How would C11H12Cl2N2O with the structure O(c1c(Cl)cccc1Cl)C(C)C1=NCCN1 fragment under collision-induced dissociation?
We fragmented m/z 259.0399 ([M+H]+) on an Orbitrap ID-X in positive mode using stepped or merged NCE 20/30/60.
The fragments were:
- strong (30-100%): 97.076 / 98.084
- medium (5-30%): 259.040
- weak (0-5%): 69.057 / 70.052
